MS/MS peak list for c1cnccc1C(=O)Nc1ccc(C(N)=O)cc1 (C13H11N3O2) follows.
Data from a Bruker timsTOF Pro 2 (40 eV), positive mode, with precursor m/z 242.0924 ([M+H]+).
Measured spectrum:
#1 m=77.039 h=6 (C6H5+)
#2 m=78.034 h=54 (C5H4N+)
#3 m=79.042 h=100 (C5H5N+)
#4 m=93.034 h=18
#5 m=96.045 h=17
#6 m=105.045 h=5 (C6H5N2+)
#7 m=106.029 h=64 (C6H4NO+)
#8 m=120.045 h=5 (C7H6NO+)
#9 m=121.029 h=46
#10 m=171.092 h=4 (C11H11N2+)
#11 m=197.072 h=5 (C12H9N2O+)
#12 m=199.087 h=5 (C12H11N2O+)
#13 m=225.067 h=2 (C13H9N2O2+)
